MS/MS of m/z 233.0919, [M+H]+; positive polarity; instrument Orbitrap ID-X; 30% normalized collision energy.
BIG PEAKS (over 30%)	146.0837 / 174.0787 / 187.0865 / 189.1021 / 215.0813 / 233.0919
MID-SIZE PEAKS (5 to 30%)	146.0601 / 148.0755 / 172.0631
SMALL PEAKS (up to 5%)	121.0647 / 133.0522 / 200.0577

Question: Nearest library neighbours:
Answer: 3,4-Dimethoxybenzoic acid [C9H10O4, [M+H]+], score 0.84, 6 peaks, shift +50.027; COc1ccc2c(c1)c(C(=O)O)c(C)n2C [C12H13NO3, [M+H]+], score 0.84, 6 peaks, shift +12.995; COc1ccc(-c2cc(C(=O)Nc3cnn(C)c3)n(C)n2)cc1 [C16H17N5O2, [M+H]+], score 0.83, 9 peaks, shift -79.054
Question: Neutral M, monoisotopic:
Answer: 232.0848
Question: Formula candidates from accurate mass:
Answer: C12H12N2O3 (-0.7 ppm), C9H16ClF3O (+1.9 ppm), C7H13ClN6O (+3.0 ppm); 8 CHNOPSFCl formulas within 5 ppm
Question: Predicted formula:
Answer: C12H12N2O3
Question: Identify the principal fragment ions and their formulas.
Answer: 215.0813 C12H11N2O2+, 189.1021 C11H13N2O+, 174.0787 C10H10N2O+
Question: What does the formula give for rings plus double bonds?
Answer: 8
Question: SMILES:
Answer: COc1ccc(-n2nc(C(=O)O)cc2C)cc1
